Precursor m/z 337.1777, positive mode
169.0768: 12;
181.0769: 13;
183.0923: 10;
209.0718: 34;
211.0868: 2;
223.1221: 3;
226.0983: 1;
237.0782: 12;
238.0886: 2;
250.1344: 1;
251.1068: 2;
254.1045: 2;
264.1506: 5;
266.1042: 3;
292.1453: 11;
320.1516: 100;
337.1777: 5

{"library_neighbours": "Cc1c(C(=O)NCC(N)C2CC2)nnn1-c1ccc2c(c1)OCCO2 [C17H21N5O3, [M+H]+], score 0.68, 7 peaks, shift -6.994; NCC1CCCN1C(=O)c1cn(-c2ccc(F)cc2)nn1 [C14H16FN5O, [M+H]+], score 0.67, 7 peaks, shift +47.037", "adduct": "[M+H]+", "candidate_formulas": "C18H20N6O (+1.7 ppm), C15H21FN6O2 (-1.7 ppm), C18H28N2S2 (+3.1 ppm), C13H26FN4O3P (-6.6 ppm); 41 CHNOPSFCl formulas within 10 ppm", "formula": "C18H20N6O", "smiles": "Cc1c(C(=O)NCC(N)C2CC2)nnn1-c1cccc2ncccc12", "instrument": "Bruker timsTOF Pro 2", "collision_energy": "20 eV", "ccs": "191.7"}
